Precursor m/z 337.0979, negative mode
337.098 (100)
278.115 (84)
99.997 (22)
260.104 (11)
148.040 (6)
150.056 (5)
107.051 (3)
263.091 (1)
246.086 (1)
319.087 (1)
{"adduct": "[M-H]-", "candidate_formulas": "C14H18N4O4S (+0.9 ppm), C15H14N8S (-3.1 ppm), C12H23N2O5PS (-4.0 ppm), C11H20Cl2N6O2 (+8.0 ppm); 81 CHNOPSFCl formulas within 10 ppm", "formula": "C14H18N4O4S", "fragments": "107.051 C7H7O-; 99.997 C2H2N3S-", "groups": "alcohol, methoxy, urea, benzene ring", "smiles": "COc1ccc(CN(CCO)C(=O)Nc2nncs2)c(OC)c1", "instrument": "Bruker timsTOF Pro 2", "collision_energy": "stepped 20/40/60 eV", "ccs": "183.5"}
